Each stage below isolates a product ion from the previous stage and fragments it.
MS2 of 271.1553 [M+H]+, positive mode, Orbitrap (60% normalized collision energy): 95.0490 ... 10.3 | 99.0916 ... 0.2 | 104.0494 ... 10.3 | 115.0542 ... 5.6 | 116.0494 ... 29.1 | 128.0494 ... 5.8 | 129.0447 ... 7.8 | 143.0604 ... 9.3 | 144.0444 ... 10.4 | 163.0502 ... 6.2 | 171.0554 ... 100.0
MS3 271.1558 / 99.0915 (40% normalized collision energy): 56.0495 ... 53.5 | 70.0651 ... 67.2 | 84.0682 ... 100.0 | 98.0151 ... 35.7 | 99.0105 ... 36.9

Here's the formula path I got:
C15H19N4O+, minus C10H8N2O gives C5H11N2+
{"formula": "C15H18N4O", "smiles": "O=C(c1cnn(-c2ccccc2)c1)N1CCNC(C)C1"}
